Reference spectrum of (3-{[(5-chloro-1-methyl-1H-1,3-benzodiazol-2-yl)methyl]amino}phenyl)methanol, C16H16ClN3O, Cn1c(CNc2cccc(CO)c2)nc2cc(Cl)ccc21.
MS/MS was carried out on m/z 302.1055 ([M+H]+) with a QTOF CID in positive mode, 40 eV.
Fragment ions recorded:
[117.0577, 2] <C8H7N+>
[126.0112, 3]
[136.0763, 4] <C8H10NO+>
[144.0690, 6] <C9H8N2+>
[164.0139, 2]
[167.0380, 11] <C8H8ClN2+>
[179.0377, 100] <C9H8ClN2+>
